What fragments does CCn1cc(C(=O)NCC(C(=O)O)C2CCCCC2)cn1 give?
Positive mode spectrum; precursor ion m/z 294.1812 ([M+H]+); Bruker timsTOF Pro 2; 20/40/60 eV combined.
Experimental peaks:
+++ (>30%)	294.182 [C15H24N3O3+]; 123.056 [C6H7N2O+]
++ (5-30%)	95.025 [C4H3N2O+]; 141.066; 152.082 [C7H10N3O+]; 139.049; 105.046 [C6H5N2+]
+ (<5%)	137.095 [C9H13O+]; 96.045 [C5H6NO+]; 109.102 [C8H13+]; 124.064 [C6H8N2O+]; 109.075; 97.078 [C5H9N2+]
CCS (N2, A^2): 254.7
